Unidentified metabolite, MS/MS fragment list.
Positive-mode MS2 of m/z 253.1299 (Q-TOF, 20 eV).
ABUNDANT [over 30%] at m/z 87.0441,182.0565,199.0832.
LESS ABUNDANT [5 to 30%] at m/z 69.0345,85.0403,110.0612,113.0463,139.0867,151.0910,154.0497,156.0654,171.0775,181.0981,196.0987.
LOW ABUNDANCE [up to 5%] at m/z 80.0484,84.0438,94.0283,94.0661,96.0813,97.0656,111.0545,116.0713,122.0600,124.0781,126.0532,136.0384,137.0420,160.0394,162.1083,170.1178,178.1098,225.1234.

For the [M+H]+ case the neutral comes to 253.1299 - 1.0073 = 252.1226 Da.
There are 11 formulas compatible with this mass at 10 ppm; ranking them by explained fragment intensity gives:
C11H16N4O3 +1.5 ppm, 95%
C6H17ClN8O +4.9 ppm, 79%
C9H21N2O4P -5.0 ppm, 73%
C9H18F2N4S +2.4 ppm, 66%
C10H21ClN2O3 -5.7 ppm, 53%
Fragments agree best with C11H16N4O3, which has 6 rings plus double bonds and a +1.5 ppm error.
Working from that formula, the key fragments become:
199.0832 C7H11N4O3+, loss of C4H6
182.0565 C7H8N3O3+, loss of C4H9N
113.0463 C3H5N4O+, loss of C8H12O2
87.0441 C4H7O2+, loss of C7H10N4O
69.0345 C4H5O+, loss of C7H12N4O2
Annotation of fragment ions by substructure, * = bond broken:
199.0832 *NC(=O)c1cn(C2COCC2O)nn1
182.0565 *C(=O)c1cn(C2COCC2O)nn1
113.0463 *NC(=O)c1cn(*)nn1
87.0441 *C1COCC1O
Compound: CC=CCNC(=O)c1cn(C2COCC2O)nn1; Formula: C11H16N4O3
Heads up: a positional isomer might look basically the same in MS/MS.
